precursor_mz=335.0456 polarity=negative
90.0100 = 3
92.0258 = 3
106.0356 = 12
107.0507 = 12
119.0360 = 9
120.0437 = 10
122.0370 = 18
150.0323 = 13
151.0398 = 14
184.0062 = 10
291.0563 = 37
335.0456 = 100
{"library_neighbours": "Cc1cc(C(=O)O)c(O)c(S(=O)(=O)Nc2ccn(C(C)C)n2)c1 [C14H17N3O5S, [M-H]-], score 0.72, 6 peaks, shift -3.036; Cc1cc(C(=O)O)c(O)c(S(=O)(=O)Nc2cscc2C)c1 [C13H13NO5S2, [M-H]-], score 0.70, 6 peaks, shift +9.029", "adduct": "[M-H]-", "neutral_mass": "336.0528", "candidate_formulas": "C13H12N4O5S (+0.1 ppm), C15H14Cl2N4O (-4.7 ppm), C8H16Cl2F2N6S (+7.9 ppm), C14H16F3O2PS (-9.5 ppm), C15H16Cl2F2O2 (+9.9 ppm); 114 CHNOPSFCl formulas within 10 ppm", "formula": "C13H12N4O5S", "fragments": "291.0563 C12H11N4O3S-, 184.0062 C7H6NO3S-, 151.0398 C8H7O3-, 119.0360 C5H3N4-, 107.0507 C7H7O-", "smiles": "Cc1cc(C(=O)O)c(O)c(S(=O)(=O)Nc2nn(C)cc2C#N)c1", "name": "3-[(4-cyano-1-methyl-1H-pyrazol-3-yl)sulfamoyl]-2-hydroxy-5-methylbenzoic acid", "instrument": "Bruker timsTOF Pro 2", "collision_energy": "20/40/60 eV combined", "ccs": "171.3"}
